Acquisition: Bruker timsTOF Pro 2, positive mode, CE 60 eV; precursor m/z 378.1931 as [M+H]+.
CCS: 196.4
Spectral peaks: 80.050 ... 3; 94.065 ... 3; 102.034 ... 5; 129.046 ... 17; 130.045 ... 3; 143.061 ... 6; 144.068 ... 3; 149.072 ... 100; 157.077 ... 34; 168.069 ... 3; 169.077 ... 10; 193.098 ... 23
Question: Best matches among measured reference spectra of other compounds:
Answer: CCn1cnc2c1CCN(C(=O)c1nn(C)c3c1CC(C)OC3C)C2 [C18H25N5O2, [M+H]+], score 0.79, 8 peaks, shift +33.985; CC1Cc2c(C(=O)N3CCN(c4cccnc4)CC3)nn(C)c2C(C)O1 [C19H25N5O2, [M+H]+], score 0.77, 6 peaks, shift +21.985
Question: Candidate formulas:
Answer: C21H23N5O2 (+1.7 ppm), C17H28FNO7 (+2.2 ppm), C13H28ClN9S (-5.0 ppm); 61 CHNOPSFCl formulas within 10 ppm
Question: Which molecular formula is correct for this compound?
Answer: C21H23N5O2
Question: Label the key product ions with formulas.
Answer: 193.098 C10H13N2O2+; 157.077 C10H9N2+; 149.072 C8H9N2O+
Question: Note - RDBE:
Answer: 13
Question: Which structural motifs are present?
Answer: amide, benzene ring, pyrazole
Question: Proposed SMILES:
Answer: CC1Cc2c(C(=O)N3CC(c4cnc5ccccc5n4)C3)nn(C)c2C(C)O1
